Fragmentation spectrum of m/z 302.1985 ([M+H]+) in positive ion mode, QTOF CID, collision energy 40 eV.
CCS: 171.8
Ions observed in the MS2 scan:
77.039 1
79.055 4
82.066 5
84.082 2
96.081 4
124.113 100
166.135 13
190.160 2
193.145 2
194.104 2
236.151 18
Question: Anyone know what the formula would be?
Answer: C16H23N5O
Question: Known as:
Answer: 1-[1-({bicyclo[2.2.1]hept-5-en-2-yl}methyl)piperidin-3-yl]-1H-1,2,4-triazole-3-carboxamide
Question: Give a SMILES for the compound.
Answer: NC(=O)c1ncn(C2CCCN(CC3CC4C=CC3C4)C2)n1
